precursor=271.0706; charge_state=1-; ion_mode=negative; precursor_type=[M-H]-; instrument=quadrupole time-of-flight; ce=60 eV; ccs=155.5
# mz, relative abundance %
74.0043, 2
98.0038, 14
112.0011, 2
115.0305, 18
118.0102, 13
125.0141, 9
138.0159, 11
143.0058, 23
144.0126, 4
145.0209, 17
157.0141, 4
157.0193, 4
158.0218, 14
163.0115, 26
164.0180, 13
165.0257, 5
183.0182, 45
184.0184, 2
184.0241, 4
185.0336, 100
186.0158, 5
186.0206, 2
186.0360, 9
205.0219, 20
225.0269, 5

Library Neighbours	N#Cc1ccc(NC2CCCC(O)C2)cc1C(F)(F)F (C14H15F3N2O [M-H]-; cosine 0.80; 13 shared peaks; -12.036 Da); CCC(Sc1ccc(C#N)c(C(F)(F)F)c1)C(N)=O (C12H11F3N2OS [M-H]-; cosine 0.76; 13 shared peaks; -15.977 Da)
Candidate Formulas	C14H15ClF2O (-0.3 ppm), C12H11F3N2O2 (+2.3 ppm), C9H18ClFN2O2S (+6.3 ppm); 31 CHNOPSFCl formulas within 10 ppm
Formula	C12H11F3N2O2
Fragments	205.0219 C10H3F2N2O-, 185.0336 C8H4F3N2-, 183.0182 C8H2F3N2-, 163.0115 C8HF2N2-, 115.0305 C7H3N2-
Groups	amide; nitrile; benzene ring; trifluoromethyl
Smiles	FC(F)(F)c1cc(NC(=O)COCC)ccc1C#N
